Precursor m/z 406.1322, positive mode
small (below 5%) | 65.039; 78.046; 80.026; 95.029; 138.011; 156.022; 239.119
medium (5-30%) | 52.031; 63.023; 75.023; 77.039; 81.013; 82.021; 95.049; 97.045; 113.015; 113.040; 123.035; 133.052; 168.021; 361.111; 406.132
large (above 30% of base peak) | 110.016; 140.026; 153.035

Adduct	[M+H]+
Neutral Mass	405.1255
Formula	C20H21ClFN3O3
Diagnostic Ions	77.039 = phenyl
Smiles	COc1ccc(F)cc1C(=O)N1CCN(C(C(N)=O)c2ccc(Cl)cc2)CC1
Instrument	Orbitrap ID-X, MSn scans merged into one pseudo-MS2
Collision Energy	NCE 20/30/40/60 merged
